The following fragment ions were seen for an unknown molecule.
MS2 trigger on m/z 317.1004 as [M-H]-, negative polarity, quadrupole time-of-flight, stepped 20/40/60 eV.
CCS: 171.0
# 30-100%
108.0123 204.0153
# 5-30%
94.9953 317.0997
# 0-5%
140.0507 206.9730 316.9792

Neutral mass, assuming [M-H]-: 317.1004 + 1.0073 = 318.1077 Da.
10 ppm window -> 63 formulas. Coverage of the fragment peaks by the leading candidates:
C13H22N2O3S2 +1.5 ppm, 97%
C8H14F4N6O3 +4.2 ppm, 99%
C14H15FN6S +4.3 ppm, 99%
Fragment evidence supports C13H22N2O3S2 and C8H14F4N6O3 equally; accepted formula C13H22N2O3S2 at +1.5 ppm with RDBE 4.
MS2 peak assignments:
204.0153 C7H10NO2S2-, loss of C6H11NO
108.0123 C2H6NO2S-, loss of C11H15NOS
94.9953 C5H3S-, loss of C8H18N2O3S
Portions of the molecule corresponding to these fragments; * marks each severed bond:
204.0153 *Cc1ccc(S(=O)(=O)N(C)C)s1
108.0123 *S(=O)(=O)N(C)C
94.9953 *Cc1ccc(*)s1
Final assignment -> N-{2-[5-(dimethylsulfamoyl)thiophen-2-yl]ethyl}-2,2-dimethylpropanamide, C13H22N2O3S2, CN(C)S(=O)(=O)c1ccc(CCNC(=O)C(C)(C)C)s1
Be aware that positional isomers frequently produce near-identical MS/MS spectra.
